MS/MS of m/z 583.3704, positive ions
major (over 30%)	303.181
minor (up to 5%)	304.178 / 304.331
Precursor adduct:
[2M+Na]+
Neutral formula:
C14H24N4O2
Which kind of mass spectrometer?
Bruker timsTOF Pro 2
Collision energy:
20/40/60 eV combined
CCS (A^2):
233.1
